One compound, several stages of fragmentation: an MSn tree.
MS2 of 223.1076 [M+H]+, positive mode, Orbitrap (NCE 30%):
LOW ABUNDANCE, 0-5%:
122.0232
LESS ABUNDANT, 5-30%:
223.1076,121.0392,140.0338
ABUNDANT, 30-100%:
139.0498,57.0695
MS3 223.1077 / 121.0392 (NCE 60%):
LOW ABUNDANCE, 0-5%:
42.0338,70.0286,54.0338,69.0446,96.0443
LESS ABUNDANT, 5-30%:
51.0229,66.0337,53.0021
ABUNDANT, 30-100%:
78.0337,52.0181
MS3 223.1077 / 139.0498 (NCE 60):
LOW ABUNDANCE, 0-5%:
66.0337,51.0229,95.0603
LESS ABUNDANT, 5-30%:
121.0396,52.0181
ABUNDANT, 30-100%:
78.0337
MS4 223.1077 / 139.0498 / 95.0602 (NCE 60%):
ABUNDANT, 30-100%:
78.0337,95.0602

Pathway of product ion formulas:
C11H15N2O3+, minus C5H10O2 gives C6H5N2O+
C11H15N2O3+, minus C5H8O gives C6H7N2O2+, minus CO2 gives C5H7N2+
Formula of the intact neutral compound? C11H14N2O3. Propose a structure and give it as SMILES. CC(C)(C)C(=O)Nc1ccncc1C(=O)O.
